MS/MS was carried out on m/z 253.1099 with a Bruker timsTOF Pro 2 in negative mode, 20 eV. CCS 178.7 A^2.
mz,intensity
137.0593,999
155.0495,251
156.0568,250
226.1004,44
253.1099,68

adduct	[M-H]-
formula	C14H14N4O
rdbe	10
groups	nitrile; benzene ring
smiles	N#Cc1ccc(CNc2nnc(CC3CC3)o2)cc1
name	4-({[5-(cyclopropylmethyl)-1,3,4-oxadiazol-2-yl]amino}methyl)benzonitrile
